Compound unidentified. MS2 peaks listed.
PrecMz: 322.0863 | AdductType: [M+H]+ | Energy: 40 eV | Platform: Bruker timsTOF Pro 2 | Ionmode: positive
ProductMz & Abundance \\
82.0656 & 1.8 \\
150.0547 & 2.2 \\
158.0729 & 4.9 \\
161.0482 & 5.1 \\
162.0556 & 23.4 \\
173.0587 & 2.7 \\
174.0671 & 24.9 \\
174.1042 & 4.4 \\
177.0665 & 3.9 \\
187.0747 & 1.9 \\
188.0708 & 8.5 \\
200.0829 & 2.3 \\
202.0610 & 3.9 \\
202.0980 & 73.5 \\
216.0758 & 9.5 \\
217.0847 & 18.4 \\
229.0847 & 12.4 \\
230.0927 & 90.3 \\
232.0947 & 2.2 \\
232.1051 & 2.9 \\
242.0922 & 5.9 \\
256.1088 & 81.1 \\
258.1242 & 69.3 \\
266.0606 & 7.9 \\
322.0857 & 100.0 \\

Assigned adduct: [M+H]+. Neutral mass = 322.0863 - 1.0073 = 321.0790 Da.
72 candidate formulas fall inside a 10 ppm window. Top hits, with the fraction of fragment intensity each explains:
C7H21ClN5O3PS -0.3 ppm, 92%
C14H15N3O4S +2.2 ppm, 100%
C9H16ClN7O2S +4.8 ppm, 94%
We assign C14H15N3O4S, which fits the MS/MS peaks best (+2.2 ppm; RDBE = 9).
Product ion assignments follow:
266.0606 C11H12N3O3S+, loss of C3H4O
258.1242 C14H16N3O2+, loss of sulfur dioxide (O2S)
256.1088 C14H14N3O2+, loss of H2O2S
242.0922 C13H12N3O2+, loss of CH4O2S
230.0927 C12H12N3O2+, loss of C2H4O2S
216.0758 C11H10N3O2+, loss of C3H6O2S
202.0980 C11H12N3O+, loss of C3H4O3S
174.0671 C9H8N3O+, loss of C5H8O3S
158.0729 C9H8N3+, loss of C5H8O4S
Assign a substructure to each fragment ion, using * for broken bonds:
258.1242 *CCc1nnc(-c2ccc3c(c2)OCCO3)n1CC*
256.1088 *CCc1nnc(-c2ccc3c(c2)OCCO3)n1CC*
Matched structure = 3-(2,3-dihydro-1,4-benzodioxin-6-yl)-5H,6H,8H,9H-7lambda6-[1,2,4]triazolo[4,3-d][1,4]thiazepine-7,7-dione, C14H15N3O4S, O=S1(=O)CCc2nnc(-c3ccc4c(c3)OCCO4)n2CC1
